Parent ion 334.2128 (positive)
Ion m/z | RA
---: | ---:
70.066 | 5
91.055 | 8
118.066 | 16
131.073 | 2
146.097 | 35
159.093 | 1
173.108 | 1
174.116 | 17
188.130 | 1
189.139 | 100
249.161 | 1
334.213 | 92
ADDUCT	[M+H]+
CANDIDATE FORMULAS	C18H27N3O3 (+0.8 ppm), C12H28N7O2P (+3.9 ppm), C11H24FN9O2 (+5.5 ppm), C16H26F3N3O (+8.2 ppm), C14H23N9O (+8.9 ppm); 16 CHNOPSFCl formulas within 10 ppm
FORMULA	C18H27N3O3
RDBE	7
GROUPS	carboxylic acid, amide, tertiary amine, aniline nitrogen, benzene ring, piperazine
SMILES	c1cc(C)cc(N2CCN(CCC(=O)N(C)CCC(=O)O)CC2)c1
INSTRUMENT	Bruker timsTOF Pro 2
COLLISION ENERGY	stepped 20/40/60 eV
CCS	186.7
